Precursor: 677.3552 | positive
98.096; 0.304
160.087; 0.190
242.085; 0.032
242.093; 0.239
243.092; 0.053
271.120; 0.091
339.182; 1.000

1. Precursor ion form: [2M+H]+
2. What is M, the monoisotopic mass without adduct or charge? 338.1743
3. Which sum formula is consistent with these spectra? C19H22N4O2
4. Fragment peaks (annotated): 339.182 C19H23N4O2+, 271.120 C14H15N4O2+, 242.093 C13H12N3O2+, 160.087 C9H10N3+, 98.096 C6H12N+
5. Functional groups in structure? amide, lactam, benzene ring, pyrazole
6. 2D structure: O=C(Nc1cccc(-c2ccn[nH]2)c1)C1CC(=O)N(C2CCCC2)C1
7. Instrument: Bruker timsTOF Pro 2
8. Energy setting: stepped 20/40/60 eV
9. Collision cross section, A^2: 258.7
